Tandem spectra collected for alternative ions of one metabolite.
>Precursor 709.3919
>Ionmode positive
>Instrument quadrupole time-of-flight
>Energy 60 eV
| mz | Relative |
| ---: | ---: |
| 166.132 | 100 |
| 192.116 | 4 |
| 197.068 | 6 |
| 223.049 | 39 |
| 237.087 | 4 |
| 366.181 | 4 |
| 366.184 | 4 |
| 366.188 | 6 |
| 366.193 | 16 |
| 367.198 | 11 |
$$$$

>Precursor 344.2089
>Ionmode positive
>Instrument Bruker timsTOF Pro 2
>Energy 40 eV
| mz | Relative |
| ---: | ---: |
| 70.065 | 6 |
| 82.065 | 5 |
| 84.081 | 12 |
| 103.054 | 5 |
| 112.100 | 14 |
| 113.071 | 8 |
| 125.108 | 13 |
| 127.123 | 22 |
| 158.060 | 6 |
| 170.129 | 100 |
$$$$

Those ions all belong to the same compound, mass 343.2013 from 709.3919 as [2M+Na]+; 343.2016 from 344.2089 as [M+H]+.
Formula: C18H25N5O2
Fragments: from the [M+H]+ precursor, 170.129 C8H16N3O+, 127.123 C7H15N2+, 125.108 C7H13N2+, 112.100 C6H12N2+, 84.081 C5H10N+
Smiles: CN1CCN(C)C(CNC(=O)NCc2coc(-c3ccccc3)n2)C1
